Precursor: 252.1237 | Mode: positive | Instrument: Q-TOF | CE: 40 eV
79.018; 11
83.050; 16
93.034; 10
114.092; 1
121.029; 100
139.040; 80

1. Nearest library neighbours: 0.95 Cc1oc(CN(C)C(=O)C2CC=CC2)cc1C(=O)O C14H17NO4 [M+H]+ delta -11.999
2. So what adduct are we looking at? [M+H]+
3. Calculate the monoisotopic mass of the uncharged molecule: 251.1158
4. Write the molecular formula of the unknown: C13H17NO4
5. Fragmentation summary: 139.040 C7H7O3+, 121.029 C7H5O2+, 93.034 C6H5O+, 83.050 C5H7O+, 79.018 C5H3O+
6. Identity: 2-methyl-5-{[N-methyl-1-(2-methylcyclopropyl)formamido]methyl}furan-3-carboxylic acid
7. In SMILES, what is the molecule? C1C(C)C1C(=O)N(C)Cc1cc(C(=O)O)c(C)o1
